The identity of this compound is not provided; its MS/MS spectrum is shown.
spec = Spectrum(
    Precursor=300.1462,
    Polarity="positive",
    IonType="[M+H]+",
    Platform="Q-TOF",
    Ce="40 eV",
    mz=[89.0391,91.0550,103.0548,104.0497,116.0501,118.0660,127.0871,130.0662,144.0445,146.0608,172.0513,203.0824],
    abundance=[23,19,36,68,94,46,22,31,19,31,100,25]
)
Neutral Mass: 299.1382
Fragments: 172.0513 C9H6N3O+; 127.0871 C6H11N2O+
Formula: C15H17N5O2
Rdbe: 10
Groups: amide, lactam, benzene ring
Smiles: CN1CCCN(C(=O)c2nn[nH]c2-c2ccccc2)CC1=O
